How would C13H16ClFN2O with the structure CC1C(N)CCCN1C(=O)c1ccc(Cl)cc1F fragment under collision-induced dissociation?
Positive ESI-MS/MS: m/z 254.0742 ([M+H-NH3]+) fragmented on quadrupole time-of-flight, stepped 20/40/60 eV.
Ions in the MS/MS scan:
- HIGH (above 30% of base peak): 254.074, 156.985
- MID (5-30%): 128.991, 108.986, 74.015
- LOW (below 5%): 186.009, 111.025
